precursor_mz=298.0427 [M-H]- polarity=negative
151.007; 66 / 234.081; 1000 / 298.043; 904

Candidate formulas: C12H14ClN3O2S (+1.5 ppm), C7H9ClF3N7O (-3.2 ppm), C8H18N3O3PS2 (-9.2 ppm); 56 CHNOPSFCl formulas within 10 ppm. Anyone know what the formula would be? C12H14ClN3O2S. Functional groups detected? secondary amine, nitrile, sulfonamide, benzene ring, piperidine, aryl chloride. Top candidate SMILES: c1(S(=O)(=O)NC2CCCNC2)ccc(C#N)c(Cl)c1. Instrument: Bruker timsTOF Pro 2. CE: 20 eV. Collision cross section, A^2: 165.4.
